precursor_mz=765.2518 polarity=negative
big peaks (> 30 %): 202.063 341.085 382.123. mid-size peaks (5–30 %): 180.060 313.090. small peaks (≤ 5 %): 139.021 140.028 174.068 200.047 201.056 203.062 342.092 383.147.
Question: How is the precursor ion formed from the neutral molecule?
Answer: [2M-H]-
Question: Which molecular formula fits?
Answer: C20H21N3O3S
Question: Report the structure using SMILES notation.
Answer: C=CCn1c(SCc2cc(=O)oc3cc(O)c(CC)cc23)nnc1C1CC1
Question: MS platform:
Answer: Bruker timsTOF Pro 2
Question: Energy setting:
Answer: 60 eV
Question: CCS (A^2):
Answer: 255.3
